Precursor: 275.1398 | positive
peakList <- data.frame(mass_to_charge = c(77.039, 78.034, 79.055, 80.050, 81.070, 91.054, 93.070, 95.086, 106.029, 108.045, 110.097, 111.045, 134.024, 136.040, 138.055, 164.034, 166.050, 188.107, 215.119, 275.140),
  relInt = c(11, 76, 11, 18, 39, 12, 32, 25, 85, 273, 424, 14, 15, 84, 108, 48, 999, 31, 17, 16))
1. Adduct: [M+H]+
2. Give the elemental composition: C15H18N2O3
3. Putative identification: methyl 5-[(3aR,6aS)-octahydrocyclopenta[c]pyrrole-2-carbonyl]pyridine-3-carboxylate
4. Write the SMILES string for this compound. COC(=O)c1cncc(C(=O)N2CC3CCCC3C2)c1
5. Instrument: Bruker timsTOF Pro 2
6. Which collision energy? 40 eV
